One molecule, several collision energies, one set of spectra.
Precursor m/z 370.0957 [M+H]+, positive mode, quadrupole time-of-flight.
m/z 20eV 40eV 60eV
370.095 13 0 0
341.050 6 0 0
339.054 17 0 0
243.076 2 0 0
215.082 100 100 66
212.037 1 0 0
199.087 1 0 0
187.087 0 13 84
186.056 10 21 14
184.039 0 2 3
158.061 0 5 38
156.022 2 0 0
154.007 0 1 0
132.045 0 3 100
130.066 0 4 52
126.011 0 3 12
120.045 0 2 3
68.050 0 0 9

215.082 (C12H11N2O2+) rules the low-energy spectrum, and 132.045 (C8H6NO+) rules the high-energy one.
Give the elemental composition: C19H16ClN3O3. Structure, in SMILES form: CN1C(=O)c2ccccc2N2C(=O)CCC12C(=O)Nc1ccc(Cl)cc1.
